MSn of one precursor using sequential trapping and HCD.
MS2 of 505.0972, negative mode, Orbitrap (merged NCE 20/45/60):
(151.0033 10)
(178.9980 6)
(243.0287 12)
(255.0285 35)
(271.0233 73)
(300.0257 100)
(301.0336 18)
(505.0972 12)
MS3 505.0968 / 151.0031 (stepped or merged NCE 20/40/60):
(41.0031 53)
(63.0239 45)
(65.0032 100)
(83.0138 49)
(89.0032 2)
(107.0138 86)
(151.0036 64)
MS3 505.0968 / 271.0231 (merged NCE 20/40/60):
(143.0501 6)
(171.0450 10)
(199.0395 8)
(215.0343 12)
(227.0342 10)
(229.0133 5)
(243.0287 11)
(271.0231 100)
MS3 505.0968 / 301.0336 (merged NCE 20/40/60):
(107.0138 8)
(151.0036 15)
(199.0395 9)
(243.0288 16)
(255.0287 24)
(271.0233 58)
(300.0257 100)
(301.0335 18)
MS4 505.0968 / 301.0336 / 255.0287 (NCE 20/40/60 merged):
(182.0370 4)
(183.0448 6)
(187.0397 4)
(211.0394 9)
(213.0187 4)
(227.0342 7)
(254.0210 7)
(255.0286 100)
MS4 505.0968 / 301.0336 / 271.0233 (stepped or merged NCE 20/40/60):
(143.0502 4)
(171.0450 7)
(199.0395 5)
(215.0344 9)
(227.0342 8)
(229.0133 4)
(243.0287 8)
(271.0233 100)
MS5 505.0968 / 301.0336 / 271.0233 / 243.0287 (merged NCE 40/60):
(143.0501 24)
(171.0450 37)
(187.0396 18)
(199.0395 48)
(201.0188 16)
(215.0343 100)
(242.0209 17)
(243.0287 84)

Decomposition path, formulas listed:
C23H21O13-, minus C16H18O9 gives C7H3O4-
C23H21O13-, minus C9H14O7 gives C14H7O6-
C23H21O13-, minus C8H12O6 gives C15H9O7-, minus CH2O2 gives C14H7O5-
C23H21O13-, minus C8H12O6 gives C15H9O7-, minus CH2O gives C14H7O6-, minus CO gives C13H7O5-
- By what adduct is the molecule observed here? [M-H]-
- What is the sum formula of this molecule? C23H22O13
- Which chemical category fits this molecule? Flavonoids / Flavonoid glycosides
- What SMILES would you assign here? C1(O)C(COC(C)=O)OC(Oc2c(-c3ccc(O)c(O)c3)oc3cc(O)cc(O)c3c2=O)C(O)C1O
- It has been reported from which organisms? Morus alba, Consolida oliveriana, Morus indica and 2 more
